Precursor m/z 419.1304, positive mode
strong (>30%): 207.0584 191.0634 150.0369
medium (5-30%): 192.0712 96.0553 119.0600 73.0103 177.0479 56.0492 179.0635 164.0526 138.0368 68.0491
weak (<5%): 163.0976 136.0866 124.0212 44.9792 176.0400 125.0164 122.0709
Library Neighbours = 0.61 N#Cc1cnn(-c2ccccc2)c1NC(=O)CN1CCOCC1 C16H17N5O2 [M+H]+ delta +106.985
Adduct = [M+H]+
Candidate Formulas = C12H25Cl2FN8OS (-0.5 ppm), C16H26Cl2F2N2O4 (-1.5 ppm), C17H24ClFN4O3S (-2.5 ppm), C18H22N6O2S2 (-3.4 ppm), C21H24ClN2O3P (+4.3 ppm); 112 CHNOPSFCl formulas within 5 ppm
Formula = C18H22N6O2S2
Rdbe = 11
Smiles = Cc1csc(-c2cc(S(=O)(=O)N3CCN(c4ncccn4)CC3)c(C)n2C)n1
Name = 2-(4-{[1,2-dimethyl-5-(4-methyl-1,3-thiazol-2-yl)-1H-pyrrol-3-yl]sulfonyl}piperazin-1-yl)pyrimidine
Instrument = Orbitrap ID-X
Collision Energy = NCE 60%
